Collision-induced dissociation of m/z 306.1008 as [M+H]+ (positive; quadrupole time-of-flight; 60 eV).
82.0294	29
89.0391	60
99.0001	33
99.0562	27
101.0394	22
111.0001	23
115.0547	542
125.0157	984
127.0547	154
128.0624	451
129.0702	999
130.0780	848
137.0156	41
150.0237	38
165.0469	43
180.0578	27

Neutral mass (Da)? 305.0931. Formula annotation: C15H16ClN3O2. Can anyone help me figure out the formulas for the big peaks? 130.0780 C10H10+; 129.0702 C10H9+; 128.0624 C10H8+; 125.0157 C7H6Cl+; 115.0547 C9H7+. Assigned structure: O=C(NCc1ccon1)N1CCCC1c1cccc(Cl)c1.
